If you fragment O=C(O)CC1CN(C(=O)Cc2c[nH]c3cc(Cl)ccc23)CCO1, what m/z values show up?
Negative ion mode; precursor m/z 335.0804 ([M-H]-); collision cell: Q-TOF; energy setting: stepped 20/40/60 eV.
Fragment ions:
```text
335.080 1000
291.090 453
251.060 26
208.017 42
190.006 367
164.027 64
162.012 243
144.066 183
```
